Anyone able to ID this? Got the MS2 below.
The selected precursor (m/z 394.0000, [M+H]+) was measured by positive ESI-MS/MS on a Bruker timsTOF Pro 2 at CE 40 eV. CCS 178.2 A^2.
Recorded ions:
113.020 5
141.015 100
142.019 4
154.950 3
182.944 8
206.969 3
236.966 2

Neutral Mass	392.9924
Formula	C16H10BrF2N3O2
Rdbe	12
Groups	amide, benzene ring, aryl fluoride, aryl bromide
Smiles	O=C(NCc1noc(-c2cccc(Br)c2)n1)c1c(F)cccc1F
Name	N-{[5-(3-bromophenyl)-1,2,4-oxadiazol-3-yl]methyl}-2,6-difluorobenzamide
